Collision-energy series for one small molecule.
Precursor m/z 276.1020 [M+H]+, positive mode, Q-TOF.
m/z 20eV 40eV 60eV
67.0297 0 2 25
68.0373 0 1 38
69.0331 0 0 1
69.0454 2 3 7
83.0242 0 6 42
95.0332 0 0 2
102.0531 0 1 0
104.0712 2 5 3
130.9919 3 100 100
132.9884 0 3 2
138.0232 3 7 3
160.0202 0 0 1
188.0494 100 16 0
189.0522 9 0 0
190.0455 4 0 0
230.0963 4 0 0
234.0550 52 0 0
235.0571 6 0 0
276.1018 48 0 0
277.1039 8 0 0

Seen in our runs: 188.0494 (C6H10N3O2S+) tops the low-energy scan, 130.9919 (C3H3N2O2S+) tops the high-energy scan.
For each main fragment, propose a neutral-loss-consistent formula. 234.0550 C7H12N3O4S+; 188.0494 C6H10N3O2S+; 130.9919 C3H3N2O2S+; 68.0373 C3H4N2+; 67.0297 C3H3N2+. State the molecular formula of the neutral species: C10H17N3O4S. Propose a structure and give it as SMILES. CC(C(=O)O)N(C)S(=O)(=O)c1cnn(C(C)C)c1.
